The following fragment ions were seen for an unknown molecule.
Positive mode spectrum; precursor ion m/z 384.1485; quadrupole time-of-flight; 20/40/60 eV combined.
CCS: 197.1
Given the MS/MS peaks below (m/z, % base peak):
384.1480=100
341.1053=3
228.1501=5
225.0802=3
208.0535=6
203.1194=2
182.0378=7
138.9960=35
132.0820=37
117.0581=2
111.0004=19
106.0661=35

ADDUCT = [M+H]+
NEUTRAL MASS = 383.1401
FRAGMENTS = 228.1501 C14H18N3+, 225.0802 C11H14ClN2O+, 208.0535 C11H11ClNO+, 182.0378 C9H9ClNO+, 138.9960 C7H4ClO+, 132.0820 C9H10N+, 111.0004 C6H4Cl+, 106.0661 C7H8N+
FORMULA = C21H22ClN3O2
GROUPS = amide; lactam; tertiary amine; benzene ring; piperazine; aryl chloride
SMILES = c1cccc2c1NC(=O)C(N1CCN(C(=O)c3cccc(Cl)c3)CC1)CC2
